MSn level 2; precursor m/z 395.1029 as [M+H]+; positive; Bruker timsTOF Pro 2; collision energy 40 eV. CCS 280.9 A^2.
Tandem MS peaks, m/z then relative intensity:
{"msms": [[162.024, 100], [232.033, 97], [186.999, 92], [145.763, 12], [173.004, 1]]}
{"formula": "C18H20Cl2N4O2", "smiles": "O=C(Nc1cnn(CC2CC2)c1)N1CCOC(c2ccc(Cl)c(Cl)c2)C1"}
